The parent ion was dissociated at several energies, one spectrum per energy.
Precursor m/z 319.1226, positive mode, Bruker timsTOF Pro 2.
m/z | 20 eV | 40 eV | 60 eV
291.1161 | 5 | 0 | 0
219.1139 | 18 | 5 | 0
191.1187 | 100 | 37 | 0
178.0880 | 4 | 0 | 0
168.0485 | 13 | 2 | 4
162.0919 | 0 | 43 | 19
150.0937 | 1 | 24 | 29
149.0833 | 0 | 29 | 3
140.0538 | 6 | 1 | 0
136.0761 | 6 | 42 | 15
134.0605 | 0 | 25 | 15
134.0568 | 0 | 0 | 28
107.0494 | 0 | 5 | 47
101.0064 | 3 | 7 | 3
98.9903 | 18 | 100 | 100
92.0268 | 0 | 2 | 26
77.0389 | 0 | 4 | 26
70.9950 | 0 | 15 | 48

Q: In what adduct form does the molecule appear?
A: [M+H]+
Q: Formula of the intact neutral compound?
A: C15H18N4O2S
Q: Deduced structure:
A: c1ccc(OC)cc1N1CCN(C(=O)c2snnc2C)CC1
Q: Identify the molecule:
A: 1-(3-methoxyphenyl)-4-(4-methyl-1,2,3-thiadiazole-5-carbonyl)piperazine
